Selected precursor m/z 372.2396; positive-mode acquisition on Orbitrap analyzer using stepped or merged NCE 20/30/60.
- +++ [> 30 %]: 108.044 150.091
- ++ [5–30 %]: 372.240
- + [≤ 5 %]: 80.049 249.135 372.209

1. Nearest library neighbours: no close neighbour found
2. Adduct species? [M+H]+
3. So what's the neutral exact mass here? 371.2321
4. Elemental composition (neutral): C20H29N5O2
5. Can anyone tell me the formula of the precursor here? C20H30N5O2+
6. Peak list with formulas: 150.091 C9H12NO+, 108.044 C6H6NO+
7. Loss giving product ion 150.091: C11H18N4O
8. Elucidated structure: CC(=O)NCC1CN(C(=O)c2ccn(C(C)C)c2C)CC1c1cncn1C
